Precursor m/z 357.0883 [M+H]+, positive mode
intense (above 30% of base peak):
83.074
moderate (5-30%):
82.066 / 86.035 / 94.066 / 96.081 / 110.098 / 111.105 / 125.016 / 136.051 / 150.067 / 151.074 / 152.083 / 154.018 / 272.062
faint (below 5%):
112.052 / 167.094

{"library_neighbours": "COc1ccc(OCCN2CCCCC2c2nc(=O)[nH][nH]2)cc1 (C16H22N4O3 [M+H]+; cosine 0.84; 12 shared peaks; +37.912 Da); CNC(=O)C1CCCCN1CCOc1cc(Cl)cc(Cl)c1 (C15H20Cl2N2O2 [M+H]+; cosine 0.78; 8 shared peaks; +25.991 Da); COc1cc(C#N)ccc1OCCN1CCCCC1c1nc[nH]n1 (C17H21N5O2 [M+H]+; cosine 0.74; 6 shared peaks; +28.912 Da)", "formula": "C15H18Cl2N4O2", "fragments": "272.062 C13H16Cl2NO+; 152.083 C7H10N3O+; 136.051 C6H6N3O+; 111.105 C7H13N+; 110.098 C7H12N+; 96.081 C6H10N+; 83.074 C5H9N+; 82.066 C5H8N+", "smiles": "O=c1nc(C2CCCCN2CCOc2ccc(Cl)cc2Cl)[nH][nH]1", "instrument": "Bruker timsTOF Pro 2", "collision_energy": "60 eV", "ccs": "178.4"}
